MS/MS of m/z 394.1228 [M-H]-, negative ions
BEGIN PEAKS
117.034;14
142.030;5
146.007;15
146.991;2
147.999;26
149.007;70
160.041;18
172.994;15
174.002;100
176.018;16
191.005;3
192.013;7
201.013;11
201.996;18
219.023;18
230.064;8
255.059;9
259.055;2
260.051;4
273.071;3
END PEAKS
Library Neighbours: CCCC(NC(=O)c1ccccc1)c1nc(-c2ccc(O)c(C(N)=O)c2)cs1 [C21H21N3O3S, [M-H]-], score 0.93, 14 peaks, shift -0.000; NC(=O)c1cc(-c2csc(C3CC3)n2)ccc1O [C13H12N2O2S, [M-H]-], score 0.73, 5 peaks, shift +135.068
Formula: C21H21N3O3S
Groups: amide, phenol, benzene ring, thiazole
Smiles: CCC(C)(NC(=O)c1ccccc1)c1nc(-c2ccc(O)c(C(N)=O)c2)cs1
Instrument: Bruker timsTOF Pro 2
Collision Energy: 60 eV
Ccs: 196.8
